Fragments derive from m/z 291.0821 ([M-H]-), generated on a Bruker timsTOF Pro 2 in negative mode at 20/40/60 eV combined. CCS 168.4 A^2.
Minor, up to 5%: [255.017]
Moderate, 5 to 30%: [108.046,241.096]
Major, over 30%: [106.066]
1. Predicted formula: C14H16N2O3S
2. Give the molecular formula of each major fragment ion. 106.066 C7H8N-
3. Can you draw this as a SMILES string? Cc1ccc(NC(=O)CS(=O)Cc2cc(C)on2)cc1
